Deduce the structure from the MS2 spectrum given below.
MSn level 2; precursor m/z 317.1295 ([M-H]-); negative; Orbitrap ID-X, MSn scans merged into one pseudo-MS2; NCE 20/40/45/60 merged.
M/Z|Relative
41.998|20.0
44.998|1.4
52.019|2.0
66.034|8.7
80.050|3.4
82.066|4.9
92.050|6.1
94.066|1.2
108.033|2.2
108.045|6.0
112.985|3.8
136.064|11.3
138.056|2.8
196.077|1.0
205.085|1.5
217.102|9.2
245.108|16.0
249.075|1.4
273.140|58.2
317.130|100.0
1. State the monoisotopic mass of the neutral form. 318.1368
2. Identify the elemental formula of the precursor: C20H17N2O2-
3. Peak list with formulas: 273.140 C19H17N2-, 245.108 C17H13N2-, 41.998 CNO-
4. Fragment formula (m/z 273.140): C19H17N2-
5. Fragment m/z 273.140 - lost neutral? CO2
6. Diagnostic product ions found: 41.998 = cyanate
7. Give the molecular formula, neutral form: C20H18N2O2
8. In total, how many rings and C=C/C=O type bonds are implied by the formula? 13
9. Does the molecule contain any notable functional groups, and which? amide, benzene ring
10. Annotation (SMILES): c1cc(-c2ccccc2)ccc1C(=O)Nc1onc2c1CCCC2
